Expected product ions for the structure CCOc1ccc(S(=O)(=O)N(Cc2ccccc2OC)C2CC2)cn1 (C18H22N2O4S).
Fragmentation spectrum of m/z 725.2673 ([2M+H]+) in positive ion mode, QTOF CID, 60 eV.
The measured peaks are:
strong (>30%): 121.065
medium (5-30%): 91.054 93.071 176.107
weak (<5%): 122.061 160.006 188.036
CCS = 258.4
